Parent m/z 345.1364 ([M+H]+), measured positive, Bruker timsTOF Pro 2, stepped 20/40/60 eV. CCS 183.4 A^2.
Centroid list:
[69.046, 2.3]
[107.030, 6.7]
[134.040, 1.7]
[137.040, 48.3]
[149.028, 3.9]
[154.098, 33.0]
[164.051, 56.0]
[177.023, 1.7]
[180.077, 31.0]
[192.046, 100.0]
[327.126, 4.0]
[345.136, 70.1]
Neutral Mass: 344.1285
Precursor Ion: C17H18FN4O3+
Fragments: 327.126 C17H16FN4O2+; 192.046 C10H7FNO2+; 164.051 C9H7FNO+
Neutral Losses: H2O (water) to 327.126
Formula: C17H17FN4O3
Rdbe: 11
Groups: amide, alcohol, methoxy, benzene ring, indole, pyrazole, aryl fluoride
Smiles: COc1ccc(F)c2[nH]c(C(=O)NC3CC(O)C3n3cccn3)cc12
